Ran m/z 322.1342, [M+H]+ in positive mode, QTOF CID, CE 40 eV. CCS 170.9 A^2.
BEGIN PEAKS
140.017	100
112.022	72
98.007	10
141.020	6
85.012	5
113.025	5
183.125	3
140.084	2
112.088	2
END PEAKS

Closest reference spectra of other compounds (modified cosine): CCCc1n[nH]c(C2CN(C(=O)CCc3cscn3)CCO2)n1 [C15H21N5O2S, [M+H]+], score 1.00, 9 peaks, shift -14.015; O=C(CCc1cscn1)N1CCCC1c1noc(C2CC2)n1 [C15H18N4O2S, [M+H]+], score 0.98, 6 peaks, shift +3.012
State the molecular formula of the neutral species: C14H19N5O2S
Formula, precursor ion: C14H20N5O2S+
Compound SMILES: CCc1n[nH]c(C2CN(C(=O)CCc3cscn3)CCO2)n1
